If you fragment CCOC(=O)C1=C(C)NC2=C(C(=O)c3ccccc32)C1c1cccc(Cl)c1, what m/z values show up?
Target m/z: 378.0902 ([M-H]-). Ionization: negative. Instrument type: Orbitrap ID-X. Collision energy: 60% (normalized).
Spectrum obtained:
- MZ:171.081, ab:0.06, label:C12H11O-
- MZ:183.032, ab:0.05, label:C11H5NO2-
- MZ:192.045, ab:0.09, label:C13H6NO-
- MZ:193.052, ab:0.21, label:C13H7NO-
- MZ:194.060, ab:1.00, label:C13H8NO-
- MZ:196.039, ab:0.04, label:C12H6NO2-
- MZ:196.076, ab:0.08, label:C13H10NO-
- MZ:211.063, ab:0.06, label:C13H9NO2-
- MZ:222.092, ab:0.04, label:C15H12NO-
- MZ:237.043, ab:0.03, label:C14H7NO3-
- MZ:238.050, ab:0.05, label:C14H8NO3-
- MZ:266.081, ab:0.09, label:C16H12NO3-
- MZ:291.044, ab:0.07
- MZ:304.053, ab:0.04, label:C19H11ClNO-
- MZ:305.060, ab:0.12
- MZ:317.024, ab:0.08
